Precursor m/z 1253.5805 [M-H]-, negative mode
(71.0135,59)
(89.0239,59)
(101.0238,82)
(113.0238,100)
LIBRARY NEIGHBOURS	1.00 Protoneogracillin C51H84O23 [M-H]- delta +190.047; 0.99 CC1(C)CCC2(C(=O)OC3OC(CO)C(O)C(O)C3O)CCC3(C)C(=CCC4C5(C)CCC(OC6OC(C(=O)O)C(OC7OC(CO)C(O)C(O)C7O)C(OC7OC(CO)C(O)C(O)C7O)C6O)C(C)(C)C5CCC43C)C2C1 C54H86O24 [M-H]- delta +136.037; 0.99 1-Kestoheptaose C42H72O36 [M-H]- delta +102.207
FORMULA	C58H94O29
FRAGMENTS	113.0238 C5H5O3-, 101.0238 C4H5O3-, 71.0135 C3H3O2-
SMILES	C1(O)C(CO)OC(OCC2OC(OC3C(O)CC4(C)C(CCC5(C)C4CC=C4C6CC(C)(C)CCC6(C(=O)OC6OCC(O)C(O)C6OC6OC(C)C(OC7OCC(O)C(O)C7O)C(O)C6O)C(O)CC45C)C3(CO)CO)C(O)C(O)C2O)C(O)C1O
NAME	Deapi-platycodin D3
INSTRUMENT	Orbitrap ID-X
COLLISION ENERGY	NCE 45
